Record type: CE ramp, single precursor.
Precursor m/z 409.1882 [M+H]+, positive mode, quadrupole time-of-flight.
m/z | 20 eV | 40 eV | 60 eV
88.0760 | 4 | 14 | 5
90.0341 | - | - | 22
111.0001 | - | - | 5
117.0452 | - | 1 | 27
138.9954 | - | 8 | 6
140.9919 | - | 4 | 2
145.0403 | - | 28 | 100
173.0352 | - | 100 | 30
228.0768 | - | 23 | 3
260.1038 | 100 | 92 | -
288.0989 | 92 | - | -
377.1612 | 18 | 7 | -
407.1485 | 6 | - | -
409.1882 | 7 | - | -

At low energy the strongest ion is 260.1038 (C13H14N3O3+), but at high energy 145.0403 (C8H5N2O+) outgrows it.
{"fragments": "377.1612 C21H21N4O3+; 288.0989 C14H14N3O4+; 260.1038 C13H14N3O3+; 228.0768 C12H10N3O2+; 173.0352 C9H5N2O2+; 145.0403 C8H5N2O+; 117.0452 C7H5N2+; 88.0760 C4H10NO+", "formula": "C22H24N4O4", "smiles": "c1cc(C)c(C)c(NC(=O)CN(CCOC)C(=O)c2n[nH]c(=O)c3ccccc23)c1"}
